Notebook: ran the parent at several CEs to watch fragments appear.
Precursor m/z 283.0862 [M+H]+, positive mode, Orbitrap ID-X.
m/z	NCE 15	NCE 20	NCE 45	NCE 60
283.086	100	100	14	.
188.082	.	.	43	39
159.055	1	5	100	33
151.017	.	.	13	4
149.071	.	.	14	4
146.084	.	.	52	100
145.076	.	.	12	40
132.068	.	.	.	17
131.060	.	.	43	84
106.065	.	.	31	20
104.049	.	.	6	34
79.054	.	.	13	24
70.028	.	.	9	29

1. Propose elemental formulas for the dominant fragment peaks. 188.082 C10H10N3O+; 159.055 C9H7N2O+; 151.017 C3H7N2O3S+; 132.068 C8H8N2+; 131.060 C8H7N2+; 70.028 C3H4NO+
2. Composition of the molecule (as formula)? C11H14N4O3S
3. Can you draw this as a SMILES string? Cc1c(C(=O)NCCS(N)(=O)=O)ccc2cncn12
